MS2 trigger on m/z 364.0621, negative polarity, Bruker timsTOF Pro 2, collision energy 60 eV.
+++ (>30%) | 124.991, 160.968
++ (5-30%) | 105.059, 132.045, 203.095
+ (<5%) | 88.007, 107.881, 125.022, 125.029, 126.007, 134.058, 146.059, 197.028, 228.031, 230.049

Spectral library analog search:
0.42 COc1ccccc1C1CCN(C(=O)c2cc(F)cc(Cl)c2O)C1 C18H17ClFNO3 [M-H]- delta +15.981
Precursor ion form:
[M-H]-
Elemental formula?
C17H17Cl2N3O2
The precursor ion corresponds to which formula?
C17H16Cl2N3O2-
Formula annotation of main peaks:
160.968 C5H3Cl2N2-; 132.045 C8H6NO-; 124.991 C5H2ClN2-; 105.059 C7H7N-; 88.007 C5N2-
What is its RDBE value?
10
Contained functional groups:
amide, benzene ring, pyridine, aryl chloride
Top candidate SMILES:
O=C(Nc1cccc(CNc2ncc(Cl)cc2Cl)c1)C1CCCO1
